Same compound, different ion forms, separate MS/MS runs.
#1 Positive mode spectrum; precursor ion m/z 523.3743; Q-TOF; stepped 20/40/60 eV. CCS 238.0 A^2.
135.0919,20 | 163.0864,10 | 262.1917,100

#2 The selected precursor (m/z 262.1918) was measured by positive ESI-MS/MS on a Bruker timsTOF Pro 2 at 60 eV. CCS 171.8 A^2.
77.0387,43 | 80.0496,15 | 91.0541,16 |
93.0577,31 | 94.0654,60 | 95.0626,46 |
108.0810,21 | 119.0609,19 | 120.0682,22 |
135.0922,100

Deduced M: 261.1835 from 523.3743 as [2M+H]+, 261.1845 from 262.1918 as [M+H]+.
FORMULA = C15H23N3O
FRAGMENTS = from the [2M+H]+ precursor, 262.1917 C15H24N3O+; 163.0864 C9H11N2O+; 135.0919 C8H11N2+
SMILES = Cc1n[nH]c2c1CC(C(=O)NCC1CCCC1)CC2
